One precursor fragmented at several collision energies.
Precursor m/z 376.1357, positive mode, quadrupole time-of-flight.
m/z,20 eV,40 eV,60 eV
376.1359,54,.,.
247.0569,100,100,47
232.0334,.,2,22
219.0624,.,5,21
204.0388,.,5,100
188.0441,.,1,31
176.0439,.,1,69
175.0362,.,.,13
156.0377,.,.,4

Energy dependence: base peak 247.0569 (C14H9F2O2+) at low CE -> 204.0388 (C12H6F2O+) at high CE.
Precursor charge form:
[M+H]+
Determine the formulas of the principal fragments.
247.0569 C14H9F2O2+, 232.0334 C13H6F2O2+, 219.0624 C13H9F2O+, 204.0388 C12H6F2O+, 188.0441 C12H6F2+, 176.0439 C11H6F2+, 175.0362 C11H5F2+
Candidate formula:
C20H19F2NO4
Propose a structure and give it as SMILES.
COc1ccc(-c2ccc(C(=O)N3CCC(C(=O)O)CC3)c(F)c2)c(F)c1
